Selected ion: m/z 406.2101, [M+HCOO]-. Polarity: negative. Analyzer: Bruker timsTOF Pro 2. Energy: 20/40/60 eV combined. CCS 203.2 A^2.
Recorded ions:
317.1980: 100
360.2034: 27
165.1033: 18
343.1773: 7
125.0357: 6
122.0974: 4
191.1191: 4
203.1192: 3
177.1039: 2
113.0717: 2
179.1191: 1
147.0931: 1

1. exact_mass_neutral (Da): 361.2114
2. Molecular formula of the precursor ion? C19H28N5O5-
3. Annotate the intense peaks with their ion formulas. 360.2034 C18H26N5O3-, 317.1980 C17H25N4O2-, 165.1033 C9H13N2O-
4. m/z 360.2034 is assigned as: C18H26N5O3-
5. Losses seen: CH2O2 (formic acid from the adduct) to 360.2034
6. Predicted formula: C18H27N5O3
7. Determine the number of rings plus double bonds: 8
8. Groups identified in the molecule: amide, urea
9. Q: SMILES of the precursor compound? CC(C)Cc1c[nH]c(C(=O)N2CC(N(C)C(=O)C3(NC(N)=O)CC3)C2)c1
